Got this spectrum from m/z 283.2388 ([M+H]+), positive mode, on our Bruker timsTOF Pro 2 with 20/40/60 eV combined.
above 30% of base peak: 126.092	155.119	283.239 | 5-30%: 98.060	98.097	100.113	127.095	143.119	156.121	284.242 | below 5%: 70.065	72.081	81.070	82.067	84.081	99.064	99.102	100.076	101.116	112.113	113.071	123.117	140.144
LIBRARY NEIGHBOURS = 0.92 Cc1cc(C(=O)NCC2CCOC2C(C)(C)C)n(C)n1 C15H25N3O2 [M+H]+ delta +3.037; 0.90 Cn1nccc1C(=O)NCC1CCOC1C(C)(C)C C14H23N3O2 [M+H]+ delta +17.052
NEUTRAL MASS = 282.2307
CANDIDATE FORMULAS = C16H30N2O2 (+2.8 ppm), C9H27FN8O (+8.3 ppm)
FORMULA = C16H30N2O2
RDBE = 3
SMILES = C=C(C)CN(CC)C(=O)NCC1CCOC1C(C)(C)C
